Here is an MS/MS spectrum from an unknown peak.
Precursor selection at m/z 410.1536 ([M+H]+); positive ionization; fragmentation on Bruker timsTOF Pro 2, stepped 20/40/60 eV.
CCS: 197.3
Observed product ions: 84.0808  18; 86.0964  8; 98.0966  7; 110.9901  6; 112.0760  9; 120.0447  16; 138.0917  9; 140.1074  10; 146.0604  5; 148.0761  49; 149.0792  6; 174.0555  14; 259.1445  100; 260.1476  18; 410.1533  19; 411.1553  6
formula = C22H23N3O3S
name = 2-(piperidine-1-carbonyl)-4-{[5-(thiophen-2-yl)-1,2-oxazol-3-yl]methyl}-3,4-dihydro-2H-1,4-benzoxazine
smiles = c12ccccc1N(Cc1cc(-c3cccs3)on1)CC(C(=O)N1CCCCC1)O2
